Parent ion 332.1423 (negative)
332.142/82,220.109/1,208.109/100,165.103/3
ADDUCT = [M-H]-
CANDIDATE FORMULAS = C17H20FN3O3 (+2.1 ppm), C15H25FNO4P (-2.8 ppm), C9H24FN5O5S (+4.1 ppm); 48 CHNOPSFCl formulas within 10 ppm
FORMULA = C17H20FN3O3
FRAGMENTS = 208.109 C10H14N3O2-
SMILES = N(Cc1ccc(O)c(F)c1)C(=O)c1c(C)nc(C(C)(C)C)[nH]c1=O
NAME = 2-tert-butyl-N-[(3-fluoro-4-hydroxyphenyl)methyl]-4-methyl-6-oxo-1,6-dihydropyrimidine-5-carboxamide
INSTRUMENT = Bruker timsTOF Pro 2
COLLISION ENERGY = 20 eV
CCS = 187.0
